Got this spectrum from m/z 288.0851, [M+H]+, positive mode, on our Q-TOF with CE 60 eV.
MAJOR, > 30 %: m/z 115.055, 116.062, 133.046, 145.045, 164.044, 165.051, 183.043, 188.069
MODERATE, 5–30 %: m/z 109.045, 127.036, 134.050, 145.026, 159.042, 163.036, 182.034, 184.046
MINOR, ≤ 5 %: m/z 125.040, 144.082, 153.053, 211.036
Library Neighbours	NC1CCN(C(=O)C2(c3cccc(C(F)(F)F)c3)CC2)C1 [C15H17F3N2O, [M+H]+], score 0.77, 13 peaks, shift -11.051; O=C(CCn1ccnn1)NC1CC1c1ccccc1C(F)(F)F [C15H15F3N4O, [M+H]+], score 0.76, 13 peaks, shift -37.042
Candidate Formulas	C16H14FNOS (-0.7 ppm), C6H12F3N7OS (+0.7 ppm), C13H12F3NO3 (+3.1 ppm), C7H13F3N5O2P (+6.7 ppm), C8H10F5N5O (-9.5 ppm); 40 CHNOPSFCl formulas within 10 ppm
Formula	C13H12F3NO3
Fragments	183.043 C10H6F3+; 165.051 C10H7F2+; 164.044 C10H6F2+; 116.062 C9H8+; 115.055 C9H7+
Smiles	CN1C(=O)CC(C(=O)O)C1c1ccc(C(F)(F)F)cc1
